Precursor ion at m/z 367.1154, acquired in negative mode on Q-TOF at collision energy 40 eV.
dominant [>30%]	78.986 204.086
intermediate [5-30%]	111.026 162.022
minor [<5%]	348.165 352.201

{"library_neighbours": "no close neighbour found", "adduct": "[M-H]-", "formula": "C17H24N2O3S2", "rdbe": "7", "smiles": "O=S(C)(=O)CCCNC(=O)c1c(-n2c(C)ccc2C)sc(C)c1C"}
